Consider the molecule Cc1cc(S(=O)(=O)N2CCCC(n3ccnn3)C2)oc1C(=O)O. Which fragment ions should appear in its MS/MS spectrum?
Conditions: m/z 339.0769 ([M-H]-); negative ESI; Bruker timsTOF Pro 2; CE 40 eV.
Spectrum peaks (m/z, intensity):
[68.0259, 1.00] (C2H2N3-)
[80.0274, 0.53]
[81.0351, 0.61] (C5H5O-)
[123.0922, 0.78] (C7H11N2-)
[148.0513, 0.31]
[148.0768, 0.45]
[215.0613, 0.34] (C7H11N4O2S-)
[225.0709, 0.44]
CCS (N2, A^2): 170.3
